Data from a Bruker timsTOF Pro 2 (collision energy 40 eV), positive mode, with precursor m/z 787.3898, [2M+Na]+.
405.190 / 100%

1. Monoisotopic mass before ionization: 382.2005
2. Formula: C21H26N4O3
3. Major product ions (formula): 405.190 C21H26N4NaO3+
